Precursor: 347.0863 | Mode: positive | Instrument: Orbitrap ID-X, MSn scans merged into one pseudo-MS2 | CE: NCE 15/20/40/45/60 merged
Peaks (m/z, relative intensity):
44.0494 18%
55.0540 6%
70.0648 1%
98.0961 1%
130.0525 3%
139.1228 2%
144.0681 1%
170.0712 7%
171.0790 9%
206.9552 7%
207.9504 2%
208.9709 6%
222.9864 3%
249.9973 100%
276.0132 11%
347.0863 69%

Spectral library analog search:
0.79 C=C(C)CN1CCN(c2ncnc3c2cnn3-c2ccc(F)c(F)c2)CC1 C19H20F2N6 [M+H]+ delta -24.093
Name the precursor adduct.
[M+H]+
Identify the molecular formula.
C16H19BrN4
Label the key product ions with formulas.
276.0132 C12H11BrN3+, 249.9973 C10H9BrN3+, 208.9709 C8H6BrN2+, 206.9552 C8H4BrN2+, 171.0790 C10H9N3+, 170.0712 C10H8N3+, 55.0540 C4H7+, 44.0494 C2H6N+
Deduced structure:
Brc1ccc2ncnc(N3CCN(C4CCC4)CC3)c2c1
